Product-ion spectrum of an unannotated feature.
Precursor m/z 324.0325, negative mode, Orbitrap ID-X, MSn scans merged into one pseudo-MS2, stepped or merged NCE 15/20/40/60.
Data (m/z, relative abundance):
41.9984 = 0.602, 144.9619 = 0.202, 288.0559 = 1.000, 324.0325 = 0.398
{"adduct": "[M+Cl]-", "neutral_mass": "289.0636", "precursor_ion": "C13H17Cl3NO2-", "fragments": "288.0559 C13H16Cl2NO2-, 144.9619 C6H3Cl2-, 41.9984 CNO-", "diagnostic_ions": "41.9984 = cyanate", "formula": "C13H17Cl2NO2", "rdbe": "5", "groups": "amide, alcohol, benzene ring, aryl chloride", "smiles": "CC(C)CC(CO)NC(=O)c1cc(Cl)cc(Cl)c1"}
